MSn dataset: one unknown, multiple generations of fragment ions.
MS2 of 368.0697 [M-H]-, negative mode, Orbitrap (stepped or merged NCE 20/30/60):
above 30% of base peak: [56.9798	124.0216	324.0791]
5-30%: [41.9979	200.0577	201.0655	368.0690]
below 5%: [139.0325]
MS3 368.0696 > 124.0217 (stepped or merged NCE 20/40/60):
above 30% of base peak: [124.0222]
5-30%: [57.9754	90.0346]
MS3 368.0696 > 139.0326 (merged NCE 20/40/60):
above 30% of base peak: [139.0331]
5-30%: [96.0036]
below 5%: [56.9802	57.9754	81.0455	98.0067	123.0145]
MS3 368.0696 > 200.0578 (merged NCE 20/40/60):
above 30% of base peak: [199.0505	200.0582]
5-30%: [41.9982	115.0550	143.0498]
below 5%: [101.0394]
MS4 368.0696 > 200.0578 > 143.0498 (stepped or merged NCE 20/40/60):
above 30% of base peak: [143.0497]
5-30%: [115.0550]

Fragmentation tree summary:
C18H14N3O4S- -(C12H8N2O4)-> C6H6NS-
C18H14N3O4S- -(C12H7NO4)-> C6H7N2S-
C18H14N3O4S- -(C7H6NO2S)-> C11H8N2O2- -(CHN2O)-> C10H7O-
Elemental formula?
C18H15N3O4S
Tentative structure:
CC(=NNC(=O)c1c(-c2ccccc2)noc1C)c1ccc(C(=O)O)s1
